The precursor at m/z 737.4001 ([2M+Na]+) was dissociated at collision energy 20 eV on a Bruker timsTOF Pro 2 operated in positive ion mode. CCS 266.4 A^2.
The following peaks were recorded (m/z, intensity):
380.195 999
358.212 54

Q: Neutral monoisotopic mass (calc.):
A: 357.2052
Q: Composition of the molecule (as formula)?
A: C20H27N3O3
